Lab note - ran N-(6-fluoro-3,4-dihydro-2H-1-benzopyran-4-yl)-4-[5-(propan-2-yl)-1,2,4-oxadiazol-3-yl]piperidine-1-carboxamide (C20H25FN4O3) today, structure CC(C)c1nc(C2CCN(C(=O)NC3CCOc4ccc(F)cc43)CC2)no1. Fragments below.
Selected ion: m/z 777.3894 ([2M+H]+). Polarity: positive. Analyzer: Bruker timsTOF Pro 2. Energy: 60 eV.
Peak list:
{"mzs": [123.059, 151.055, 222.124],
 "intensities": [9, 72, 100],
 "assignment": ["C8H8F+", "C9H8FO+", "C11H16N3O2+"]}
